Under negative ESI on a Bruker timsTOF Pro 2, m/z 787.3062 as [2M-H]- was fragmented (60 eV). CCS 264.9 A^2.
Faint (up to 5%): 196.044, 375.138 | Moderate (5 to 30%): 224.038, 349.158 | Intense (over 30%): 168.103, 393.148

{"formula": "C19H26N2O5S", "smiles": "CNS(=O)(=O)c1ccc(CCC(=O)N2C(C(=O)O)CC3CCCCC32)cc1"}
